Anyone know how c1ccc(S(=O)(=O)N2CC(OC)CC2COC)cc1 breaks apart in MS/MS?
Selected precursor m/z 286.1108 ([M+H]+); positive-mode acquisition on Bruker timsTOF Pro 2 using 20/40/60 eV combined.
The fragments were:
Peak m/z: 113.0845,98.0608,254.0855,77.0394,222.0593,128.0714,112.0765,141.0013,80.0501,125.0066,82.0661,83.0735,68.0505,100.0763,85.0653,286.1112
rel. int.: 100,45,40,31,28,19,14,12,10,7,7,7,7,4,3,3
label: C6H11NO+,C5H8NO+,C12H16NO3S+,C6H5+,C11H12NO2S+,C6H10NO2+,C6H10NO+,C6H5O2S+,C5H6N+,C6H5OS+,C5H8N+,C5H9N+,C4H6N+,C5H10NO+,C5H9O+,C13H20NO4S+
CCS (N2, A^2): 154.9
